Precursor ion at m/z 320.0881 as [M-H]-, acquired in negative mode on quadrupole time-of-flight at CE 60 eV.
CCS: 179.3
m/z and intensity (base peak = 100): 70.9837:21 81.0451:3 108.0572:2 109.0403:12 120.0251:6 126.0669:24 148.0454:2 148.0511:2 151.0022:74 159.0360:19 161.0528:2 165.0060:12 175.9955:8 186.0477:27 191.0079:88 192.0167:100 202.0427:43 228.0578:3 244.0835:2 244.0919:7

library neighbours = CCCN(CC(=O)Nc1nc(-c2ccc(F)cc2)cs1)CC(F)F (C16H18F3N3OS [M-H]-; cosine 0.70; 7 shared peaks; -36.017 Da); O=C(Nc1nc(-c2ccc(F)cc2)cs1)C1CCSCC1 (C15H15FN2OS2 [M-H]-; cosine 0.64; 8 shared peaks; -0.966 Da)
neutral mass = 321.0947
formula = C15H16FN3O2S
smiles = CC(=O)NC(C)(C)C(=O)Nc1nc(-c2ccc(F)cc2)cs1
